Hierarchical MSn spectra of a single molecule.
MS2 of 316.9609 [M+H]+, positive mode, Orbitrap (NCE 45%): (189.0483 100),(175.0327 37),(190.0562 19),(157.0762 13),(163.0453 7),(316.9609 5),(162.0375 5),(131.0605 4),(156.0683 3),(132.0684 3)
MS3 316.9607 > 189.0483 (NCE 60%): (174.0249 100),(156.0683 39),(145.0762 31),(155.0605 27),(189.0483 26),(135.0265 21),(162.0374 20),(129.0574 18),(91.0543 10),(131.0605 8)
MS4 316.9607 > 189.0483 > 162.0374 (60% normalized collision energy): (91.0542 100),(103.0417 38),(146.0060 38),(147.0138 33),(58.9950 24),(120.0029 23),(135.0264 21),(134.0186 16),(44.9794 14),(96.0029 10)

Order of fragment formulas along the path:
C10H10IN2S+ -(HI)-> C10H9N2S+ -(CHN)-> C9H8NS+
Empirical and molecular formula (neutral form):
C10H9IN2S
What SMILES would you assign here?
Cc1sc(C)c(-c2ccncn2)c1I
